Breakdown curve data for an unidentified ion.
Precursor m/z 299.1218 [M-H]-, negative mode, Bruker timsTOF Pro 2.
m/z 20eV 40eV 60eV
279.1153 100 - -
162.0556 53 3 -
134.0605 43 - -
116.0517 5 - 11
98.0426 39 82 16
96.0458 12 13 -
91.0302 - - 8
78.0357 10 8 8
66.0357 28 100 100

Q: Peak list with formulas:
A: 279.1153 C14H16FN2O3-, 162.0556 C9H8NO2-, 134.0605 C8H8NO-, 116.0517 C5H7FNO-, 96.0458 C5H6NO-
Q: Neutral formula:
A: C14H18F2N2O3
Q: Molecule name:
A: 4,4-difluoro-2-(hydroxymethyl)-N-[(3-methoxyphenyl)methyl]pyrrolidine-1-carboxamide
Q: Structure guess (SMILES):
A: COc1cccc(CNC(=O)N2CC(F)(F)CC2CO)c1
